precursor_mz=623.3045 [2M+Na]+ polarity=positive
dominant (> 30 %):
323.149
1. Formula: C16H20N4O2
2. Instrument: Bruker timsTOF Pro 2
3. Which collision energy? stepped 20/40/60 eV
4. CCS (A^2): 262.1
